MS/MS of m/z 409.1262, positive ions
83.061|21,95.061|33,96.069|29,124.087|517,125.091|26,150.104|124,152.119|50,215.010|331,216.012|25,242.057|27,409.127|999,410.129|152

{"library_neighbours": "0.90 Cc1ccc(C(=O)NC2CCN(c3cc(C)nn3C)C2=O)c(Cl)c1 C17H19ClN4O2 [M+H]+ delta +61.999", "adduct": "[M+H]+", "formula": "C17H18F2N6O2S", "fragments": "215.010 C8H5F2N2OS+; 124.087 C6H10N3+; 95.061 C5H7N2+", "groups": "amide; lactam; thiophene; pyrazole", "smiles": "Cc1cc(N2CCC(NC(=O)c3cc4c(C(F)F)nn(C)c4s3)C2=O)n(C)n1", "instrument": "Bruker timsTOF Pro 2", "collision_energy": "20/40/60 eV combined", "ccs": "202.3"}
